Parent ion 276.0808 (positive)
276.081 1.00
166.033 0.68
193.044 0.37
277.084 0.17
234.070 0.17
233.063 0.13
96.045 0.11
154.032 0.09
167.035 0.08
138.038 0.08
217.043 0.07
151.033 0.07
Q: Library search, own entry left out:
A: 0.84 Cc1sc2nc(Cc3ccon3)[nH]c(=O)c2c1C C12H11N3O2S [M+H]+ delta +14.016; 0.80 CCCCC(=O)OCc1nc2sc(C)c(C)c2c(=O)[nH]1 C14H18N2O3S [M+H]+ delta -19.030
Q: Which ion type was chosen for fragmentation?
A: [M+H]+
Q: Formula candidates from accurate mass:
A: C7H12F3N3O5 (+2.2 ppm), C13H13N3O2S (+2.5 ppm), C12H15ClFNO3 (+3.9 ppm), C15H14ClNO2 (+8.1 ppm), C7H13ClF3N5O (-9.3 ppm); 34 CHNOPSFCl formulas within 10 ppm
Q: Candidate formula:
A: C13H13N3O2S
Q: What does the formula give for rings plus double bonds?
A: 9
Q: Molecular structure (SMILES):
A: Cc1cc(Cc2nc3sc(C)c(C)c3c(=O)[nH]2)no1
Q: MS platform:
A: Bruker timsTOF Pro 2
Q: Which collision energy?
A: stepped 20/40/60 eV
Q: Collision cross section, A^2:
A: 158.5
